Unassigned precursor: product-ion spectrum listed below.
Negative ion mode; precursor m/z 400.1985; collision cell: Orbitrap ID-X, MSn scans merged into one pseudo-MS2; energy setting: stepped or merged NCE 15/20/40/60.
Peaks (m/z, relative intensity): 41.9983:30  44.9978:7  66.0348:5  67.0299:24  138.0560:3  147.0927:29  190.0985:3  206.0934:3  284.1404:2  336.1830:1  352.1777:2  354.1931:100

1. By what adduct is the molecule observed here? [M+HCOO]-
2. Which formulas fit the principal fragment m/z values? 354.1931 C19H24N5O2-, 147.0927 C9H11N2-, 138.0560 C7H8NO2-, 67.0299 C3H3N2-, 66.0348 C4H4N-, 41.9983 CNO-
3. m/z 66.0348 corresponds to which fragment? C4H4N-
4. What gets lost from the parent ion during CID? CH2O2 (formic acid from the adduct) to 354.1931
5. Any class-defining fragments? 41.9983 = cyanate
6. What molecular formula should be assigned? C19H25N5O2
7. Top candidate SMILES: Cc1nc(C2CC2)nc(C)c1C(=O)NC1CC(Cn2cccn2)CC1O
